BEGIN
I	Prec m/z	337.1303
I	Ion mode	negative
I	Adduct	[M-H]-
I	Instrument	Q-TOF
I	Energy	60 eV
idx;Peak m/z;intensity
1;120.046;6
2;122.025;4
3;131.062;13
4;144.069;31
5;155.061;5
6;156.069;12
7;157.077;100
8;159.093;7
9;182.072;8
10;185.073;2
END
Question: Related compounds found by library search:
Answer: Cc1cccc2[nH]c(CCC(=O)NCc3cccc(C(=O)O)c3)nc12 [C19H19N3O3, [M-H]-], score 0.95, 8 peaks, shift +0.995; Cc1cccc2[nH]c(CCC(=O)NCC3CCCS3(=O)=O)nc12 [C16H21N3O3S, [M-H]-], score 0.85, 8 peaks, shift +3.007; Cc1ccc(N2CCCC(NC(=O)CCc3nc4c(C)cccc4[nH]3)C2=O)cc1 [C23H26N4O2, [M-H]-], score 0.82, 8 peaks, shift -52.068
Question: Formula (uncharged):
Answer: C18H18N4O3
Question: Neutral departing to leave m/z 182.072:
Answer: C7H9NO3
Question: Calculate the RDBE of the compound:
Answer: 12
Question: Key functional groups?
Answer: amide, nitro, benzene ring, imidazole
Question: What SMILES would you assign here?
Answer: [nH]1c(CCC(=O)NCc2ccc([N+](=O)[O-])cc2)nc2c(C)cccc12
Question: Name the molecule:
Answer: 3-(4-methyl-1H-1,3-benzodiazol-2-yl)-N-[(4-nitrophenyl)methyl]propanamide
